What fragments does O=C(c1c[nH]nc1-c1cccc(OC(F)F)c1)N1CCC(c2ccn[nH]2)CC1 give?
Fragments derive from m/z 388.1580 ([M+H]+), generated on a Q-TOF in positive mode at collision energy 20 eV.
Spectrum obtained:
388.159; 100% | 368.153; 3% | 348.147; 36% | 237.048; 31% | 152.119; 64%
Collision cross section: 182.6
